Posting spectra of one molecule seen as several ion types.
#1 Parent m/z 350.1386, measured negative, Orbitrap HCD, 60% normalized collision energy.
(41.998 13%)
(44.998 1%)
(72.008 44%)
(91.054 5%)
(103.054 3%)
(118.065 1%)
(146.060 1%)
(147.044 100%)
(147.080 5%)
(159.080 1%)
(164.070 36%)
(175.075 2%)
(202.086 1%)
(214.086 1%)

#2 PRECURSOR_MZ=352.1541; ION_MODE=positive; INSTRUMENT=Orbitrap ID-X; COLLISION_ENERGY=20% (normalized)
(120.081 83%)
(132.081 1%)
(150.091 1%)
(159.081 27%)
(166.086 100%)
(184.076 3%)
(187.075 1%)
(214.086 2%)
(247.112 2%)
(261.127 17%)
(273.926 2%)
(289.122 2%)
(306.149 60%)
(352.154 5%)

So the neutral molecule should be 351.1459 from 350.1386 as [M-H]-; 351.1468 from 352.1541 as [M+H]+.
1. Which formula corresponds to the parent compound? C21H21NO4
2. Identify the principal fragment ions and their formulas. from the [M-H]- precursor, 164.070 C9H10NO2-, 147.044 C9H7O2-, 91.054 C7H7-, 72.008 C2H2NO2-, 41.998 CNO-
3. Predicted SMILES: Cc1cc2occ(CC(=O)NC(Cc3ccccc3)C(=O)O)c2cc1C
